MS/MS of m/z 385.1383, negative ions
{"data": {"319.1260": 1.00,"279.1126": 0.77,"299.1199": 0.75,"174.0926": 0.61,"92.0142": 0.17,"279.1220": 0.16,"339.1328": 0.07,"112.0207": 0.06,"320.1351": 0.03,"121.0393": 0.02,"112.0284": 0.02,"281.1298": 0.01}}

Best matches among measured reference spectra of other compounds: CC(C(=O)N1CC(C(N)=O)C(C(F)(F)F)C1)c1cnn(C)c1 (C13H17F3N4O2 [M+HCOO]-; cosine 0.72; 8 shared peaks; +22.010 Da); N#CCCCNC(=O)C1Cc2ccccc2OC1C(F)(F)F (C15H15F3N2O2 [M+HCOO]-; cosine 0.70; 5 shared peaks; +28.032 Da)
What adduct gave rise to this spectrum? [M+HCOO]-
Formula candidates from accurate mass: C17H19F3N2O2 (+0.7 ppm), C11H21F5N2O4 (-6.0 ppm), C16H25N2O2PS (+7.8 ppm), C19H26ClFS (-7.9 ppm), C13H24O10 (+9.3 ppm); 62 CHNOPSFCl formulas within 10 ppm
Formula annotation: C17H19F3N2O2
Proposed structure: Cc1ccccc1C1(C(=O)N2CC(C(N)=O)C(C(F)(F)F)C2)CC1
MS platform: Bruker timsTOF Pro 2
CE: 20/40/60 eV combined
CCS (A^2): 181.1
